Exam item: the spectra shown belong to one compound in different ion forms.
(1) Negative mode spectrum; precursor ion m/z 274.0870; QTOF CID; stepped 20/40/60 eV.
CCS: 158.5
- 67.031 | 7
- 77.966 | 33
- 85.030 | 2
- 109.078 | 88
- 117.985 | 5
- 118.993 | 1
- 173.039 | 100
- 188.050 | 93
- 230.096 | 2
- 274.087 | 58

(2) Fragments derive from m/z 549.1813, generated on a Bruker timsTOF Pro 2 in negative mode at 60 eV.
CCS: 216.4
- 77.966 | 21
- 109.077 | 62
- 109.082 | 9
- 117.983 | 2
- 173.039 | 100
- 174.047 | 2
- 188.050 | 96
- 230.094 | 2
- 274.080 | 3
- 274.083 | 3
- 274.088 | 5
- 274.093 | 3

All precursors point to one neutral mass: 275.0943 from 274.0870 as [M-H]-; 275.0943 from 549.1813 as [2M-H]-.
- So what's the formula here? C10H17N3O4S
- Formula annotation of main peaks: from the [2M-H]- precursor, 188.050 C6H10N3O2S-, 173.039 C6H9N2O2S-, 109.077 C6H9N2-, 77.966 NO2S-
- Structure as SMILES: CC(C)n1cc(S(=O)(=O)NC(C)(C)C(=O)O)cn1
